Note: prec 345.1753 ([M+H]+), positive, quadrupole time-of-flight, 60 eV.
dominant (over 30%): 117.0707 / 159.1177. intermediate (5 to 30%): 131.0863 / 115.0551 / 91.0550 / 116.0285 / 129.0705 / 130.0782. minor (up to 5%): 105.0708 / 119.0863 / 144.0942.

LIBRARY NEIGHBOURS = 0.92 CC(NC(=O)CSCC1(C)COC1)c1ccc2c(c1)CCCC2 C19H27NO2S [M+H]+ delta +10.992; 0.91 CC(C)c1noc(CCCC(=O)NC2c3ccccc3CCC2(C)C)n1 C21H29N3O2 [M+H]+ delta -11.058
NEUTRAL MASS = 344.1671
CANDIDATE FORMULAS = C13H27F2N2O4P (+1.1 ppm), C19H30Cl2O (+1.9 ppm), C18H24N4OS (+2.7 ppm), C16H26FN2O3P (+4.4 ppm), C13H30FN2O3PS (-5.4 ppm); 50 CHNOPSFCl formulas within 10 ppm
FORMULA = C18H24N4OS
PRECURSOR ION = C18H25N4OS+
FRAGMENTS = 159.1177 C12H15+; 131.0863 C10H11+; 117.0707 C9H9+; 115.0551 C9H7+; 91.0550 C7H7+
RDBE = 9
SMILES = Cc1nnc(SCCC(=O)NC(C)c2ccc3c(c2)CCCC3)[nH]1
